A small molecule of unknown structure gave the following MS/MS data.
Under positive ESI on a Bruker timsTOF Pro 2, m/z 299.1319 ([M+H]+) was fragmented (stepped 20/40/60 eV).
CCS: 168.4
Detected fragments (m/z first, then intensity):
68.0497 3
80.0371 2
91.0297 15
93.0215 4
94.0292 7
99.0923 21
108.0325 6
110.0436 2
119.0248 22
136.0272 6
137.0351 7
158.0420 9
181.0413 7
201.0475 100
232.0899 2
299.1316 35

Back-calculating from [M+H]+, 299.1319 - 1.0073 yields a neutral mass of 298.1246 Da.
Got 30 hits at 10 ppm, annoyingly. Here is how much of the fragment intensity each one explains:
C13H16F2N4O2 +1.6 ppm, 99%
C8H17ClF2N8 +4.5 ppm, 92%
C16H15FN4O +5.5 ppm, 93%
Alternative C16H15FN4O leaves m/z 137.0351 unexplained; C13H16F2N4O2 annotates it as C6H5N2O2+.
Given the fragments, C13H16F2N4O2 is the most plausible formula (+1.6 ppm; RDBE 7).
Breaking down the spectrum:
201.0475 C8H7F2N2O2+, loss of C5H10N2
181.0413 C8H6FN2O2+, loss of C5H11FN2
158.0420 C7H6F2NO+, loss of C6H11N3O
137.0351 C6H5N2O2+, loss of C7H12F2N2
136.0272 C6H4N2O2+, loss of C7H13F2N2
99.0923 C5H11N2+, loss of C8H6F2N2O2
94.0292 C5H4NO+, loss of C8H13F2N3O
Q: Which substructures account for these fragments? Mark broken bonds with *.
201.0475 *C(=O)Nc1cccc(OCC(F)F)n1
158.0420 *c1cccc(OCC(F)F)n1
137.0351 *Oc1cccc(NC(*)=O)n1
136.0272 *Oc1cccc(NC(*)=O)n1
Compound: 3-(1-cyanopropan-2-yl)-1-[6-(2,2-difluoroethoxy)pyridin-2-yl]-3-methylurea. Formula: C13H16F2N4O2. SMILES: CC(CC#N)N(C)C(=O)Nc1cccc(OCC(F)F)n1.
